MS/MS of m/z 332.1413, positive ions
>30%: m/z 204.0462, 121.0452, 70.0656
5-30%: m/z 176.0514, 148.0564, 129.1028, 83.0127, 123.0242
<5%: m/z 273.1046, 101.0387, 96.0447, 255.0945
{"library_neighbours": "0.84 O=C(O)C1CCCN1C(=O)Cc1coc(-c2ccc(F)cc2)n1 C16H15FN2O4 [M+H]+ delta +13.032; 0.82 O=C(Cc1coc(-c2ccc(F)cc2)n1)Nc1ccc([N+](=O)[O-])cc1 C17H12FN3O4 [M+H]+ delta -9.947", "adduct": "[M+H]+", "neutral_mass": "331.1332", "formula": "C17H18FN3O3", "precursor_ion": "C17H19FN3O3+", "fragments": "204.0462 C11H7FNO2+, 176.0514 C10H7FNO+, 70.0656 C4H8N+", "smiles": "CNC(=O)C1CCCN1C(=O)Cc1coc(-c2ccc(F)cc2)n1", "instrument": "Bruker timsTOF Pro 2", "collision_energy": "40 eV", "ccs": "172.6"}
